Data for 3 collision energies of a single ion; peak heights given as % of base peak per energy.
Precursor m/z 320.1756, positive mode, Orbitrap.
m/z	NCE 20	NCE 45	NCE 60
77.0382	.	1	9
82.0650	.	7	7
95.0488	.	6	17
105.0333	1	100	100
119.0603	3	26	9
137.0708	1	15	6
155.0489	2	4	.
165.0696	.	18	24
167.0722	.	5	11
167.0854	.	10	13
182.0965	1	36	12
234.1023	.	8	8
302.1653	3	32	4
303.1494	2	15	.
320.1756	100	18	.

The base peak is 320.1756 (C20H22N3O+) when the collision energy is low and 105.0333 (C7H5O+) when it is high.
PRECURSOR_TYPE: [M+H]+. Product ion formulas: 303.1494 C20H19N2O+; 302.1653 C20H20N3+; 182.0965 C13H12N+; 167.0854 C13H11+; 167.0722 C12H9N+; 165.0696 C13H9+; 137.0708 C7H9N2O+; 119.0603 C7H7N2+. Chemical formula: C20H21N3O. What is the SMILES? O=C(NNC1=NC2(CCCC2)Cc2ccccc21)c1ccccc1.
